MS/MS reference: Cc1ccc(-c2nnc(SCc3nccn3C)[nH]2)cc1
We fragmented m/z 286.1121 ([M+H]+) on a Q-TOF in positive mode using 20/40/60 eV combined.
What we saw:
- (95.0613,100) (C5H7N2+)
- (286.1124,81) (C14H16N5S+)
- (127.0332,6) (C5H7N2S+)
- (160.0875,5) (C9H10N3+)
- (81.0458,2) (C4H5N2+)
Ion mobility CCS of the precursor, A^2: 168.5
